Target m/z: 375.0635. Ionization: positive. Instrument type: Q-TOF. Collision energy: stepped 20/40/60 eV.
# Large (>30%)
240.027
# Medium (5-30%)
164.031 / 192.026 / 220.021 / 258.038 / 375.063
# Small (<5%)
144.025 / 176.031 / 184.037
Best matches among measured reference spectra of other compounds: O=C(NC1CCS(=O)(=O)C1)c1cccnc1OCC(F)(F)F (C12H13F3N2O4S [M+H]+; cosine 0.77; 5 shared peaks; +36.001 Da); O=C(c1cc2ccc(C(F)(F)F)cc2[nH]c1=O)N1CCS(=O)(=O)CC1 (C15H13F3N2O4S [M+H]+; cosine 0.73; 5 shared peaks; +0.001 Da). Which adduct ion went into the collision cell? [M+H]+. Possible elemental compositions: C17H17ClF2O3S (+1.9 ppm), C15H13F3N2O4S (+3.8 ppm), C18H7F5N4 (-7.7 ppm); 185 CHNOPSFCl formulas within 10 ppm. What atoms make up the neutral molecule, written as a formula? C15H13F3N2O4S. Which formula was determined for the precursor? C15H14F3N2O4S+. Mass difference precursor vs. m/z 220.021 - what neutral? C4H10FNO2S. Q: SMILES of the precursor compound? O=C(c1cc2cccc(C(F)(F)F)c2[nH]c1=O)N1CCS(=O)(=O)CC1.
